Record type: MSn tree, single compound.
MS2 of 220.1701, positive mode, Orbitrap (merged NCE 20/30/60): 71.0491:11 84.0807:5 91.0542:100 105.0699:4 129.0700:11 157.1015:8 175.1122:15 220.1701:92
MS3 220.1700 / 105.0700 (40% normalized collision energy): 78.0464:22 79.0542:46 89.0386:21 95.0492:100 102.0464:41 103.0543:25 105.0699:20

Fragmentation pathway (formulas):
C14H22NO+, minus C6H13NO gives C8H9+
Q: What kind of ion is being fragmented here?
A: [M+H]+
Q: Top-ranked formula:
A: C14H21NO
Q: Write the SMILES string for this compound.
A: CCNC(Cc1ccccc1)C1CCCO1
Q: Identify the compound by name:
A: Zylofuramine
